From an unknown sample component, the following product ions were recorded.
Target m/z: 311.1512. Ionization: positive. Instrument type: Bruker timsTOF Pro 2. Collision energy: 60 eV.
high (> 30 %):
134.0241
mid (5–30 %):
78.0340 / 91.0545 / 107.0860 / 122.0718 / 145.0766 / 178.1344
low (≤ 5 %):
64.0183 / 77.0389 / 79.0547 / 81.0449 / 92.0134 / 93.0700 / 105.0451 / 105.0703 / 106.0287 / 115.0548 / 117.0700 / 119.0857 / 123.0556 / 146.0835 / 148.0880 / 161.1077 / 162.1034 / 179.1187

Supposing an [M+H]+ ion, M works out to 311.1512 - 1.0073 = 310.1439 Da.
For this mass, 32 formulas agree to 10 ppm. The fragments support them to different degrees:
C14H19FN4O3 -0.6 ppm, 98%
C10H18N10S +0.8 ppm, 93%
C17H18N4O2 +3.1 ppm, 98%
C14H22N4O2S -7.8 ppm, 98%
Coverage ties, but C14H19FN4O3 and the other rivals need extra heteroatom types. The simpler C17H18N4O2 is right (+3.1 ppm; RDBE 11).
Fragment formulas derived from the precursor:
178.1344 C10H16N3+, loss of C7H3NO2
146.0835 C9H10N2+, loss of C8H9N2O2
145.0766 C9H9N2+, loss of C8H10N2O2
134.0241 C7H4NO2+, loss of C10H15N3
122.0718 C6H8N3+, loss of C11H11NO2
105.0451 C6H5N2+, loss of C11H14N2O2
78.0340 C5H4N+, loss of C12H15N3O2
Pretty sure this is Cc1oc(C#N)cc1C(=O)Nc1ncc2c(n1)CCC(C)(C)C2 - formula checks out as C17H18N4O2.
